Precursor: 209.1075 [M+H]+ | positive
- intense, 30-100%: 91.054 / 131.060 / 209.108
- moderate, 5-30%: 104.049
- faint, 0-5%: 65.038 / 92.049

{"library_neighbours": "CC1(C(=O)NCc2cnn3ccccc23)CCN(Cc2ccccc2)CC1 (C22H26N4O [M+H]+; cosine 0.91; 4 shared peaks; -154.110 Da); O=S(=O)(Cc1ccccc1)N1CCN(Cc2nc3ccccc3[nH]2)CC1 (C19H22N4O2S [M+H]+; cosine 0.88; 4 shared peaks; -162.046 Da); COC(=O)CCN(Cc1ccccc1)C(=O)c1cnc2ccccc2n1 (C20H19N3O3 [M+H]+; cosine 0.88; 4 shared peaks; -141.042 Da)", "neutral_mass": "208.1000", "formula": "C14H12N2", "fragments": "131.060 C8H7N2+, 91.054 C7H7+", "rdbe": "10", "name": "Bendazol", "smiles": "c1ccc(Cc2nc3ccccc3[nH]2)cc1", "reported_from": "Illicium verum", "instrument": "Orbitrap ID-X", "collision_energy": "merged NCE 15/20/60"}
